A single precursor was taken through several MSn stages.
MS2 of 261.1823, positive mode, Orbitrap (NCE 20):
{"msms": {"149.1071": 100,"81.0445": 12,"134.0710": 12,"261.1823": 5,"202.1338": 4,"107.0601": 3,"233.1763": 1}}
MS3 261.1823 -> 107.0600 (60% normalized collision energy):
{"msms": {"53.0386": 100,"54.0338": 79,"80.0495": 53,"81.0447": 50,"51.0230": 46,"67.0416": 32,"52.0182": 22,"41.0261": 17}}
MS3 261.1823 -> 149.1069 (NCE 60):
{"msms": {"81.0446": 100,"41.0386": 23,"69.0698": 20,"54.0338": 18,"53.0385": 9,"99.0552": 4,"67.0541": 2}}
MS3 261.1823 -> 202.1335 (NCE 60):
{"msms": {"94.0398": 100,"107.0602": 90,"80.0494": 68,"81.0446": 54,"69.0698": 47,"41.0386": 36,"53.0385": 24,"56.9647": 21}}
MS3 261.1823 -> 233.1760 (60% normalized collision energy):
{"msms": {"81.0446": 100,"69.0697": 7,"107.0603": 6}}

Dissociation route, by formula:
C13H21N6+ -(C7H14N4)-> C6H7N2+
C13H21N6+ -(C4H8N4)-> C9H13N2+
C13H21N6+ -(CH5N3)-> C12H16N3+
C13H21N6+ -(N2)-> C13H21N4+
Adduct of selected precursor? [M+H]+
Elemental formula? C13H20N6
Resolved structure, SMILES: CNCc1cn(Cc2ccn(C3CCCC3)n2)nn1
